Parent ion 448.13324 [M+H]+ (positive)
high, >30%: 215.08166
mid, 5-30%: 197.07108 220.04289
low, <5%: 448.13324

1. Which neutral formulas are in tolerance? C20H24ClF2NO6 (-0.1 ppm), C15H23FN7O4PS (+1.3 ppm), C24H21N3O4S (+1.5 ppm), C13H27Cl2F4N5OS (+2.3 ppm), C15H27ClFN3O7S (+3.9 ppm); 131 CHNOPSFCl formulas within 5 ppm
2. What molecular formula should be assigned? C24H21N3O4S
3. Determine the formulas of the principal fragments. 220.04289 C11H10NO2S+; 197.07108 C12H9N2O+
4. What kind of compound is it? Benzenoids / Naphthalenes
5. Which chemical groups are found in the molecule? ester, amide, methoxy, benzene ring, thiophene, pyrazole
6. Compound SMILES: CCOc1c(C(=O)OC)sc2ccc(NC(=O)c3[nH]nc4c3CCc3ccccc3-4)cc12
7. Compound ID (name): METHYL 5-{1H,4H,5H-BENZO[G]INDAZOLE-3-AMIDO}-3-ETHOXY-1-BENZOTHIOPHENE-2-CARBOXYLATE
8. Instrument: Orbitrap ID-X
9. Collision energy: NCE 20%
